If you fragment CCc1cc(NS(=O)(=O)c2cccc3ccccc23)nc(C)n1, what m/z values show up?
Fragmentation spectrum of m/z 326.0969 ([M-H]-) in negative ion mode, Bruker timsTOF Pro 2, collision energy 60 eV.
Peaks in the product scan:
dominant, > 30 %: 120.0574 [C6H6N3-] 136.0881 [C7H10N3-] 142.0661
intermediate, 5–30 %: 65.0153 95.0617 [C5H7N2-] 121.0649 143.0506 166.0651 167.0614 205.0764 246.1037
